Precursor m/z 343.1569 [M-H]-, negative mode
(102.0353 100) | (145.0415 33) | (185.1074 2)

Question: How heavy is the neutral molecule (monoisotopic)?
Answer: 344.1637
Question: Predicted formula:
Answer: C21H20N4O
Question: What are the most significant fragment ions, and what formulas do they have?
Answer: 145.0415 C8H5N2O-; 102.0353 C7H4N-
Question: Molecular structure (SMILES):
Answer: Cc1nn(Cc2ccccc2)c(C)c1CNC(=O)c1cccc(C#N)c1
Question: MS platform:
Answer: Bruker timsTOF Pro 2
Question: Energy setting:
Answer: 40 eV
Question: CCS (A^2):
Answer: 191.4
